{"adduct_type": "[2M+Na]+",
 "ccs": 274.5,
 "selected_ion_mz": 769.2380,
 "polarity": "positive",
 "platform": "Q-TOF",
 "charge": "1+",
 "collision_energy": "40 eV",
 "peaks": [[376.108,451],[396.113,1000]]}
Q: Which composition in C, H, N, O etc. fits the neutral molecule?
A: C19H17F2N3O3
Q: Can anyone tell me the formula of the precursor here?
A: C38H34F4N6NaO6+
